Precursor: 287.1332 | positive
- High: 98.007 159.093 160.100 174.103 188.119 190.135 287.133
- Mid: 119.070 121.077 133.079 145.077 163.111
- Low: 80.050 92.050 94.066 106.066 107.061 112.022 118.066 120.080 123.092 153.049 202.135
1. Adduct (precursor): [M+H]+
2. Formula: C15H18N4S
3. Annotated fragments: 188.119 C11H14N3+; 174.103 C10H12N3+; 160.100 C10H12N2+; 159.093 C10H11N2+; 98.007 C4H4NS+
4. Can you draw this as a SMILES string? CN(Cc1ccns1)c1cc(C2CC2)nc(C2CC2)n1
5. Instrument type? Bruker timsTOF Pro 2
6. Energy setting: 40 eV
7. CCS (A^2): 169.6
